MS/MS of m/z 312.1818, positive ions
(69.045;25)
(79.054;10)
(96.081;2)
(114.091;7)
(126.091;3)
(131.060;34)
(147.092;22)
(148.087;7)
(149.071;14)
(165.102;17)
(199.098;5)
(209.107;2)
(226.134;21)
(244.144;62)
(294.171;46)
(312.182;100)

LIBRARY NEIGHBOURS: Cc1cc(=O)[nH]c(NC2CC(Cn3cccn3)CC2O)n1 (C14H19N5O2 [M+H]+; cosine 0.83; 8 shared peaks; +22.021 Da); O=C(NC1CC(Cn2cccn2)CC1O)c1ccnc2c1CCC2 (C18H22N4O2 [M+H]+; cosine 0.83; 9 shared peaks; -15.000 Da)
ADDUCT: [M+H]+
FORMULA: C17H21N5O
PRECURSOR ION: C17H22N5O+
FRAGMENTS: 294.171 C17H20N5+; 244.144 C14H18N3O+; 131.060 C8H7N2+
SMILES: OC1CC(Cn2cccn2)CC1NCc1cc2ccccn2n1
INSTRUMENT: Orbitrap ID-X
COLLISION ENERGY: NCE 20
